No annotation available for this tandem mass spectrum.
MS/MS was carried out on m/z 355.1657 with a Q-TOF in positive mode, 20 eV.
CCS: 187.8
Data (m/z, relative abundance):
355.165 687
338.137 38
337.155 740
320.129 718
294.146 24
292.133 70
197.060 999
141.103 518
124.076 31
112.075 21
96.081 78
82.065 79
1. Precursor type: [M+H]+
2. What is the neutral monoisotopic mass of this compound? 354.1580
3. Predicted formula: C20H22N2O4
4. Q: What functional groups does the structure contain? amide; alcohol; benzene ring; piperidine
5. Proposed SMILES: NC(=O)CC1(O)CCCN(C(=O)c2cccc(Oc3ccccc3)c2)C1
